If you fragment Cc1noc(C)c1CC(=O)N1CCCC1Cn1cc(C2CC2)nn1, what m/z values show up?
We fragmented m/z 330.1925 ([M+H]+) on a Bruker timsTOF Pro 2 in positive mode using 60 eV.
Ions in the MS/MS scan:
- ≤ 5 %: 112.0756
- 5–30 %: 68.0508 82.0658 97.0286 180.1017 221.1288
- > 30 %: 84.0817 110.0607
